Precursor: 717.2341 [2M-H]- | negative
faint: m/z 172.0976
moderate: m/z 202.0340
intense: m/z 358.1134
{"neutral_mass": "359.1203", "formula": "C16H22FNO5S", "smiles": "Cc1ccc(CS(=O)(=O)NCC(C(=O)O)C2CCOCC2)cc1F", "instrument": "Bruker timsTOF Pro 2", "collision_energy": "40 eV", "ccs": "252.0"}
